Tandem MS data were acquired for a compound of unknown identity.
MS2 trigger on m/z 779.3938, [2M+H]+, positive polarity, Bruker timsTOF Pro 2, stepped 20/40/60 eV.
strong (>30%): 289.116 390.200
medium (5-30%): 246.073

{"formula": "C18H26F3N3O3", "smiles": "N1(CC(=O)N(CC)CC)CCCN(C(=O)c2cc(C)oc2C(F)(F)F)CC1"}
